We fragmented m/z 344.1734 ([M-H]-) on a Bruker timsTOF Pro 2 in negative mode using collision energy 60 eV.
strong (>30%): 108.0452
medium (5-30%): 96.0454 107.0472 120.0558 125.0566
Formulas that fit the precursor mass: C17H23N5O3 (+1.7 ppm), C17H31NO2S2 (+3.1 ppm), C12H29FN3O5P (-6.4 ppm), C12H29F2N5S2 (-7.4 ppm); 37 CHNOPSFCl formulas within 10 ppm. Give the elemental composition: C17H23N5O3. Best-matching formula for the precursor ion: C17H22N5O3-. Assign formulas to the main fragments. 120.0558 C6H6N3-, 108.0452 C6H6NO-, 96.0454 C5H6NO-. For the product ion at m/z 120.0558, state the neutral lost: C11H16N2O3. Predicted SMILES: CCOc1nccc(C)c1C(=O)N(C)CC1OCCC1c1ncn[nH]1.
